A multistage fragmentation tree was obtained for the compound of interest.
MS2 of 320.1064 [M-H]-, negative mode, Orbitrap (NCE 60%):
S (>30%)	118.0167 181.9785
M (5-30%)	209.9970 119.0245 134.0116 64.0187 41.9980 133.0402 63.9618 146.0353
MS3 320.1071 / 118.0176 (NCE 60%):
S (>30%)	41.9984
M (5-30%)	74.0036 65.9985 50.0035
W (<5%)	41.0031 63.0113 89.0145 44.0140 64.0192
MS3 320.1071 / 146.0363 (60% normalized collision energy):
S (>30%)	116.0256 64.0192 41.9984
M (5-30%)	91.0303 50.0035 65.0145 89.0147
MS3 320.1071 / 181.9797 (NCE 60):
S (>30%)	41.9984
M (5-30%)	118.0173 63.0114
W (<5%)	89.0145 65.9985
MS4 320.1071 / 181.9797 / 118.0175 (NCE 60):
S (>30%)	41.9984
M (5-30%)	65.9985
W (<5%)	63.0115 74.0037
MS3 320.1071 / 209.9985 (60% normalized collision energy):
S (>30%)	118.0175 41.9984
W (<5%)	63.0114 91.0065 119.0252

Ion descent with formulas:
C15H18N3O3S-, minus C9H16NO2S gives C6H2N2O-
C15H18N3O3S-, minus C9H16N gives C6H2N2O3S-, minus O2S gives C6H2N2O-
C15H18N3O3S-, minus C8H14 gives C7H4N3O3S-
{"formula": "C15H19N3O3S", "smiles": "c12ncc(S(=O)(=O)NCCC3=CCCCC3)cc1c(C)no2"}
